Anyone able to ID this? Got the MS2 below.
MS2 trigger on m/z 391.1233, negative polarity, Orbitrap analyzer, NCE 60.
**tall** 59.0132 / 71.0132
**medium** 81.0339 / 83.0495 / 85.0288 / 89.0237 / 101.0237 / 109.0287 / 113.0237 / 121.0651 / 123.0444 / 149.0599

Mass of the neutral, [M-H]- basis: 391.1233 + 1.0073 = 392.1306 Da
Formula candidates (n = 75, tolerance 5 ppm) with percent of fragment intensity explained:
C13H16N10O5 +0.2 ppm, 100%
C17H25FO7S +0.2 ppm, 100%
C15H19F3N4O5 -0.5 ppm, 100%
C21H26ClO3P -0.6 ppm, 100%
C16H24O11 -3.3 ppm, 100%
Coverage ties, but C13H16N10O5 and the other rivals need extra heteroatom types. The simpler C16H24O11 is right (-3.3 ppm; RDBE 5).
Subformula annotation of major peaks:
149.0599 C9H9O2-, loss of C7H14O9
121.0651 C8H9O-, loss of C8H14O10
109.0287 C6H5O2-, loss of C10H18O9
101.0237 C4H5O3-, loss of C12H18O8
89.0237 C3H5O3-, loss of C13H18O8
85.0288 C4H5O2-, loss of C12H18O9
83.0495 C5H7O-, loss of C11H16O10
71.0132 C3H3O2-, loss of C13H20O9
59.0132 C2H3O2-, loss of C14H20O9; acetate or sugar cross-ring ion
Pieces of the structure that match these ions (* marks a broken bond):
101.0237 *C(O)C(O)C(*)CO
85.0288 *C(O)CC(*)(C)O
71.0132 *C=C(*)C(=O)O
We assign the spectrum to Shanzhiside, formula C16H24O11, SMILES CC1(O)CC(O)C2C(C(=O)O)=COC(OC3OC(CO)C(O)C(O)C3O)C21.
NP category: Terpenoids > Monoterpenoids > Iridoids monoterpenoids
Known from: Gardenia jasminoides, Barleria lupulina, Phlomoides hamosa and 4 more
